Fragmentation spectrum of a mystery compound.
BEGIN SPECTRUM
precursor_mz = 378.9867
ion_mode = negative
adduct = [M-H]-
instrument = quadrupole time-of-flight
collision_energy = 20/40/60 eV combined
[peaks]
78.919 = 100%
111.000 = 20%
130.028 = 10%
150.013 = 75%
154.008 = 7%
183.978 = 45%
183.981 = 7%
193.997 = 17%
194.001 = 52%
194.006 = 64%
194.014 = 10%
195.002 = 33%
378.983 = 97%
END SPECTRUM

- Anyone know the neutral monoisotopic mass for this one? 379.9927
- Deduce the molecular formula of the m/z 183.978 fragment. C7H7BrN-
- Which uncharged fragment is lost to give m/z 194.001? C7H8BrN
- Identify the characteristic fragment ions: 78.919 = bromide
- Identify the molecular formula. C16H14BrClN2O2
- Please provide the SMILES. Cc1cc(Br)ccc1NC(=O)CNC(=O)c1ccc(Cl)cc1
